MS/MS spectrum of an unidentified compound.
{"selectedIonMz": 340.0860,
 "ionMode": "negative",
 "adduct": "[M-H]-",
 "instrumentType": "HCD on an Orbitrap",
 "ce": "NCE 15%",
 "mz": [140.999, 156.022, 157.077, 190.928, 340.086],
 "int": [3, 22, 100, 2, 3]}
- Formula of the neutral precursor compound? C18H16ClN3O2
- What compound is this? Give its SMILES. COc1ccc(Cl)cc1NC(=O)Nc1cc(C)nc2ccccc12
